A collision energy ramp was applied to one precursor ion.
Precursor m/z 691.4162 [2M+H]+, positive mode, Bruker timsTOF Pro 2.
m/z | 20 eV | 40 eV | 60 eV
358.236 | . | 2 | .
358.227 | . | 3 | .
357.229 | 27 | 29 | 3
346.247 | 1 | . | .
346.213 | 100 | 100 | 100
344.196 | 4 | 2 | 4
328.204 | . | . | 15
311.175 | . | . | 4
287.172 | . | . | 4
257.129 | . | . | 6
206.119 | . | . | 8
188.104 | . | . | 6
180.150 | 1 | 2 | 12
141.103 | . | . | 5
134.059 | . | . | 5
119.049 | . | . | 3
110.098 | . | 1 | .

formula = C19H27N3O3
name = 2-(3-hydroxy-1-{3-[(pyrrolidin-1-yl)methyl]benzoyl}piperidin-3-yl)acetamide
smiles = NC(=O)CC1(O)CCCN(C(=O)c2cccc(CN3CCCC3)c2)C1
